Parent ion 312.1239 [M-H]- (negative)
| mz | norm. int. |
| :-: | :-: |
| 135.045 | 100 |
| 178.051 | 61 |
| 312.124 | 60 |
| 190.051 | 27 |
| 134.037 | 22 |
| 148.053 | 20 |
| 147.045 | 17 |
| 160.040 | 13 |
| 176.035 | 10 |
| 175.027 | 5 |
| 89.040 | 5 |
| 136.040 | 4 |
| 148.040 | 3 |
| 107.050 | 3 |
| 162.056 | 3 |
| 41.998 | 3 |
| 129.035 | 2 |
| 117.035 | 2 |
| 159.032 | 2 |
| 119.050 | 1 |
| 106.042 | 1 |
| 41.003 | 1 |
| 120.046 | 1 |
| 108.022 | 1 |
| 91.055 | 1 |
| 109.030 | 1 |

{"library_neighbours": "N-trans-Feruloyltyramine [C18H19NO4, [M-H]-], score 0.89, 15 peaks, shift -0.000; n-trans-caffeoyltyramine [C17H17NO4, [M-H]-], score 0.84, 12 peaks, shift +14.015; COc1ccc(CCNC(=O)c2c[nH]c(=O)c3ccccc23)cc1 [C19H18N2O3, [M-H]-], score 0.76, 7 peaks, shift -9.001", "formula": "C18H19NO4", "fragments": "190.051 C10H8NO3-, 178.051 C9H8NO3-, 176.035 C9H6NO3-, 160.040 C9H6NO2-, 148.053 C9H8O2-, 147.045 C9H7O2-, 135.045 C8H7O2-, 134.037 C8H6O2-", "class": "Benzenoids / Phenols", "smiles": "COc1ccc(CCNC(=O)C=Cc2ccc(O)c(O)c2)cc1", "name": "N-Caffeoyl O-methyltyramine", "instrument": "Orbitrap ID-X, MSn scans merged into one pseudo-MS2", "collision_energy": "stepped or merged NCE 20/40/45/60"}
